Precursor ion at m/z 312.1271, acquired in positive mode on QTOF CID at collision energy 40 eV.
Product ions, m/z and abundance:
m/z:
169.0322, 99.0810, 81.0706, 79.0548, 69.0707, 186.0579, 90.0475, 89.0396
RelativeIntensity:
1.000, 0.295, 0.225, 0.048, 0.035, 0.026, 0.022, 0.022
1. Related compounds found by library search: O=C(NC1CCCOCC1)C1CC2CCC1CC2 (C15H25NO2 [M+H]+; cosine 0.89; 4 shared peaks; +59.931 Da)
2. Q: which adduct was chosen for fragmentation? [M+H]+
3. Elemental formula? C15H21NO4S
4. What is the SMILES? CC1(C(=O)NCc2cccc(S(C)(=O)=O)c2)CCOCC1
